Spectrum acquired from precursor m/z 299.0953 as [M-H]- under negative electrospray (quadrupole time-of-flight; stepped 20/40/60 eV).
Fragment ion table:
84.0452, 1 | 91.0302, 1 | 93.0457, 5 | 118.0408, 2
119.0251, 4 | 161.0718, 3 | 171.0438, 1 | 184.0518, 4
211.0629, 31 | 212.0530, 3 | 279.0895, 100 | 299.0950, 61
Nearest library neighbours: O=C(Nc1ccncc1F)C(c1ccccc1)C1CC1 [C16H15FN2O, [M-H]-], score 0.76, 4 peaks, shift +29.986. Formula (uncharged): C15H13FN4O2. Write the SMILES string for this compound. O=C(Nc1ccncc1F)c1ccnc(NC(=O)C2CC2)c1.
